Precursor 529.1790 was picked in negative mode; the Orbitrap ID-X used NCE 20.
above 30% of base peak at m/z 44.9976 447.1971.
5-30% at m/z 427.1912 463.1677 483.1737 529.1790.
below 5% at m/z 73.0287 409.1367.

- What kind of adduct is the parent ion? [M+HCOO]-
- Candidate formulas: C19H29ClF4N6S (+1.8 ppm), C17H35ClF2N2O7S (-2.8 ppm), C25H31ClF2O5 (-4.2 ppm), C17H33F4N2O5PS (+5.0 ppm); 162 CHNOPSFCl formulas within 5 ppm
- Top-ranked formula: C25H31ClF2O5
- What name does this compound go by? Halobetasol propionate
- Structure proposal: CCC(=O)OC1(C(=O)CCl)C(C)CC2C3CC(F)C4=CC(=O)C=CC4(C)C3(F)C(O)CC21C
